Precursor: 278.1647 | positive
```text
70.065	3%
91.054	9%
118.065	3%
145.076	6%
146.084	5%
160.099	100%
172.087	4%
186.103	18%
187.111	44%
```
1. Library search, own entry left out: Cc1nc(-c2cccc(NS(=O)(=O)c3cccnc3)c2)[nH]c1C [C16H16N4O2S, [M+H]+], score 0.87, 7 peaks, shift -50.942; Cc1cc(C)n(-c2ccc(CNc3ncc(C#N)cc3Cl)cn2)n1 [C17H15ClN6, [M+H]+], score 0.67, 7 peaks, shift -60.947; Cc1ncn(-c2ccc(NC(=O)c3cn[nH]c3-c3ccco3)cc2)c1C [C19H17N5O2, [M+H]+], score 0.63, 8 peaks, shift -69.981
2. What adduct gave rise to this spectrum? [M+H]+
3. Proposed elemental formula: C18H19N3
4. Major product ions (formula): 187.111 C11H13N3+, 186.103 C11H12N3+, 172.087 C10H10N3+, 91.054 C7H7+
5. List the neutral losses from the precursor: C7H8 (toluene) to 186.103
6. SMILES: Cc1nc(-c2cccc(NCc3ccccc3)c2)[nH]c1C
7. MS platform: Orbitrap ID-X
8. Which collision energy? 60% (normalized)
